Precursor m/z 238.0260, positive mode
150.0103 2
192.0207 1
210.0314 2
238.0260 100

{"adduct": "[M+H]+", "candidate_formulas": "C9H10ClF2NS (-1.4 ppm), C7H6F3N3OS (+1.5 ppm), C5H9ClN5O2P (+2.0 ppm), C11H8ClNO3 (-2.3 ppm); 9 CHNOPSFCl formulas within 5 ppm", "formula": "C11H8ClNO3", "groups": "carboxylic acid, benzene ring, aryl chloride", "smiles": "Cc1oc(-c2ccc(Cl)cc2)nc1C(=O)O", "instrument": "Orbitrap ID-X", "collision_energy": "NCE 20"}
